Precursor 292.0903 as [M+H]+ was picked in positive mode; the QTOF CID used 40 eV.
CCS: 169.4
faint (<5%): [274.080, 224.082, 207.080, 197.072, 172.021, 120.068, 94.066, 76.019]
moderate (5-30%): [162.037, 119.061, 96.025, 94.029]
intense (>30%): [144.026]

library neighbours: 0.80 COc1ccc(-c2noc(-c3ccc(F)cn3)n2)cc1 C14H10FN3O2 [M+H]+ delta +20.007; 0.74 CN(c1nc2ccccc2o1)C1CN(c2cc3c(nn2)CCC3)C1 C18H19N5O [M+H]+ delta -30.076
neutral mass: 291.0819
candidate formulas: C17H13N3S (0.0 ppm), C14H11F2N3O2 (+3.7 ppm), C8H14ClN7O3 (-5.6 ppm), C16H18ClNS (-6.3 ppm); 38 CHNOPSFCl formulas within 10 ppm
formula: C14H11F2N3O2
fragments: 172.021 C7H4F2NO2+; 144.026 C6H4F2NO+; 120.068 C7H8N2+
name: 5-(difluoromethoxy)-2-{5H,6H,7H-pyrrolo[3,4-b]pyridine-6-carbonyl}pyridine
smiles: O=C(c1ccc(OC(F)F)cn1)N1Cc2cccnc2C1
